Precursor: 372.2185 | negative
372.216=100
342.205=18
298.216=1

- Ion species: [M-H]-
- Top-ranked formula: C22H31NO4
- What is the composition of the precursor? C22H30NO4-
- Which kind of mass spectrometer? Orbitrap ID-X
- CE: 20% (normalized)
